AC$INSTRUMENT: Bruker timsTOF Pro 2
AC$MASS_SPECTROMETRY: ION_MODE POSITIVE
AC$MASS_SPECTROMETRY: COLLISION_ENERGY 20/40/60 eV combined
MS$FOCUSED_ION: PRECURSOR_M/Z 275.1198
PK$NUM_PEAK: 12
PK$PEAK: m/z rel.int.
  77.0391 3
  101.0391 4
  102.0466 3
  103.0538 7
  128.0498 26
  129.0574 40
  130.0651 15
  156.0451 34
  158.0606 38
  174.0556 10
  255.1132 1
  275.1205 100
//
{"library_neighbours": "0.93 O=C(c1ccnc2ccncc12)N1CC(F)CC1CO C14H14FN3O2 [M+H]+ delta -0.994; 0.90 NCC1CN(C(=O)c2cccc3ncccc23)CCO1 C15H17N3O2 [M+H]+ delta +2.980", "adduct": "[M+H]+", "neutral_mass": "274.1118", "formula": "C15H15FN2O2", "rdbe": "9", "smiles": "O=C(c1cccc2ccncc12)N1CC(F)CC1CO"}
